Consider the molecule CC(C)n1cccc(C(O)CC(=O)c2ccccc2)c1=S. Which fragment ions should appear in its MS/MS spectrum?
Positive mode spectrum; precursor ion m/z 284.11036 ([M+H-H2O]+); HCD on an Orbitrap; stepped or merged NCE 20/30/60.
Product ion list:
# intense
105.03324 [C7H5O+] 284.10998 [C17H18NOS+]
# moderate
77.03825 [C6H5+] 95.04873 242.06310 [C14H12NOS+]
# faint
53.03830 208.07560 224.05270 [C14H10NS+] 251.13009
